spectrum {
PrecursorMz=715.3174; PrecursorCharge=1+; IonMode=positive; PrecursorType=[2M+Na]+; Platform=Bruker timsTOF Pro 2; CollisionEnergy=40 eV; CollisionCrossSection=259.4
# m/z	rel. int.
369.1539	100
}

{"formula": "C17H22N4O4", "smiles": "Cc1nc2c(cc1C(=O)NC1(CC(=O)O)CCOCC1)c(C)nn2C"}
